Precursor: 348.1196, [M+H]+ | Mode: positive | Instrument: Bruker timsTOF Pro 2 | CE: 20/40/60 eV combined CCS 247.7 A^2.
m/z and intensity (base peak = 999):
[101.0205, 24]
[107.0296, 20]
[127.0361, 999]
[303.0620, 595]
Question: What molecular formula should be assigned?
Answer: C14H19F2N3O3S
Question: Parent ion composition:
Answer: C14H20F2N3O3S+
Question: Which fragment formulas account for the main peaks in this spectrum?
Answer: 303.0620 C12H13F2N2O3S+, 127.0361 C7H5F2+
Question: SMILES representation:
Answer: CN(C)S(=O)(=O)NC1CCCN(Cc2ccc(F)cc2F)C1=O
